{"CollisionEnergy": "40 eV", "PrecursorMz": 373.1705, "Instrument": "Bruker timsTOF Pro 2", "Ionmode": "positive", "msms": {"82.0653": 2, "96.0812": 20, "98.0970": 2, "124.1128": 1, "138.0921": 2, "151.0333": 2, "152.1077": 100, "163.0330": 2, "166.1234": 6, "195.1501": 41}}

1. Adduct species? [M+H]+
2. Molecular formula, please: C19H24N4O2S
3. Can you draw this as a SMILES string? O=C1CCCCN1C1CCN(CC(=O)Nc2nc3ccccc3s2)CC1
